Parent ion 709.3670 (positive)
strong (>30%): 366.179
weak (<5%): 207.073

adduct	[2M+Na]+
formula	C19H25N3O3
precursor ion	C38H50N6NaO6+
instrument	Bruker timsTOF Pro 2
collision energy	60 eV
ccs	262.9
